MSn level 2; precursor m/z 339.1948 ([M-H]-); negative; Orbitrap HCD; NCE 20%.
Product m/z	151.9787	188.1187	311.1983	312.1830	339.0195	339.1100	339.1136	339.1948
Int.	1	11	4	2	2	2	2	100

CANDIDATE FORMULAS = C15H33O6P (+1.8 ppm), C20H27F3O (+2.0 ppm), C18H24N6O (+2.7 ppm); 16 CHNOPSFCl formulas within 5 ppm
FORMULA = C18H24N6O
SMILES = CCC(C)n1ncc2c(C(=O)Nc3c(C)nn(C)c3C)cc(C)nc21
